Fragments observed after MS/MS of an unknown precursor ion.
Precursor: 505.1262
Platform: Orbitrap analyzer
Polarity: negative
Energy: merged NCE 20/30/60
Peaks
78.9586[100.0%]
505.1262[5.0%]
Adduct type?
[M-H]-
Can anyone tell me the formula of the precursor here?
C24H26O10P-
Main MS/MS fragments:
78.9586 O3P-
Assignment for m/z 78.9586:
O3P-
Fragment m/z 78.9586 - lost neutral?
C24H26O7
Telltale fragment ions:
78.9586 = metaphosphate
What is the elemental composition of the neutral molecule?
C24H27O10P
RDBE:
12
What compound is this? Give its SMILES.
COc1cc(-c2cc(OP(=O)(O)O)cc(-c3cc(OC)c(OC)c(OC)c3)c2)cc(OC)c1OC
Which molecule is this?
Stafia-1
